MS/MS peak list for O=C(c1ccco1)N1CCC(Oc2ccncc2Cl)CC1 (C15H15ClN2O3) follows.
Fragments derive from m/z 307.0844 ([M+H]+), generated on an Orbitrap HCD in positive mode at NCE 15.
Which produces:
95.0125 61 C5H3O2+
124.0390 27 C6H6NO2+
130.0052 161 C5H5ClNO+
178.0862 1000 C10H12NO2+
307.0851 20 C15H16ClN2O3+
